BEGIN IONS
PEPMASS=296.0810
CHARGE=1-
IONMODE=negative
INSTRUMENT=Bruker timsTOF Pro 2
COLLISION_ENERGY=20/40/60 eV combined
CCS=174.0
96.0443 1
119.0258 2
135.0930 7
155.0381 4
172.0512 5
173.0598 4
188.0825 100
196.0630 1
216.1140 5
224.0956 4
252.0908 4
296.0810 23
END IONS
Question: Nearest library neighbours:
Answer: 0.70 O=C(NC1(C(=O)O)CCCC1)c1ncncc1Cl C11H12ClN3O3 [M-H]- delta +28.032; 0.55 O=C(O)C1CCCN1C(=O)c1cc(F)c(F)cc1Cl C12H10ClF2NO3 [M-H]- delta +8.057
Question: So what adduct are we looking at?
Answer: [M-H]-
Question: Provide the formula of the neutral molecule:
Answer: C13H16ClN3O3
Question: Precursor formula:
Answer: C13H15ClN3O3-
Question: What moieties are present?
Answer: carboxylic acid, amide, pyrimidine, aryl chloride
Question: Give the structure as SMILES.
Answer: CC(C)c1ncc(Cl)c(C(=O)NC2(C(=O)O)CCC2)n1
Question: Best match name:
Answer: 1-[5-chloro-2-(propan-2-yl)pyrimidine-4-amido]cyclobutane-1-carboxylic acid
